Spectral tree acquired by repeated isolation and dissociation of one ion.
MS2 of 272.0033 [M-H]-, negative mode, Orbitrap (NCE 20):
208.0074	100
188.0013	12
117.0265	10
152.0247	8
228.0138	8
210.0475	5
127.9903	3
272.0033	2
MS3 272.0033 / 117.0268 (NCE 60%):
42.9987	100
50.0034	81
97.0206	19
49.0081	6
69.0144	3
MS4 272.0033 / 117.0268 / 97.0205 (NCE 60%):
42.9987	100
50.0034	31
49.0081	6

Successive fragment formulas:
C10H5ClF2N3O2-, minus C6H2ClNO2 gives C4H3F2N2-, minus FH gives C4H2FN2-
{"formula": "C10H6ClF2N3O2", "smiles": "O=C(O)c1cnn(-c2ncccc2Cl)c1C(F)F"}
